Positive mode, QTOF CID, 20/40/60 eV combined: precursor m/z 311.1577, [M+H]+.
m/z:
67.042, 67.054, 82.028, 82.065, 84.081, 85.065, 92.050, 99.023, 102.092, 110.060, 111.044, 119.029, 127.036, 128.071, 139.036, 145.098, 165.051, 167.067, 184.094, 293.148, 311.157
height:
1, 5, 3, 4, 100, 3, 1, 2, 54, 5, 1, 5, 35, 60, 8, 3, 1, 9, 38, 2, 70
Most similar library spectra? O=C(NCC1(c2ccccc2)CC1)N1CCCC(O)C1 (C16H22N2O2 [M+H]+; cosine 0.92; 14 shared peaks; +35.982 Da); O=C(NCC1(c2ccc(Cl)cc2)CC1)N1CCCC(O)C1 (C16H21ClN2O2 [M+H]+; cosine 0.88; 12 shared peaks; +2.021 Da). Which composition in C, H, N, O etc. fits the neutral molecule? C16H20F2N2O2. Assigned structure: O=C(NCC1(c2ccc(F)cc2F)CC1)N1CCCC(O)C1.
